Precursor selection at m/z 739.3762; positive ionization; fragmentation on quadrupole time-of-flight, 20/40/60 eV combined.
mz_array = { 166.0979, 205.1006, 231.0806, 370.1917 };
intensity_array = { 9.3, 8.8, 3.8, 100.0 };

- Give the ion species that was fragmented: [2M+H]+
- Formula: C16H27N5O3S
- Annotate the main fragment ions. 205.1006 C8H17N2O2S+; 166.0979 C8H12N3O+
- Report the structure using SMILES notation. CC(C)c1nn(C)cc1NC(=O)N1CCCC(N2CCCS2(=O)=O)C1
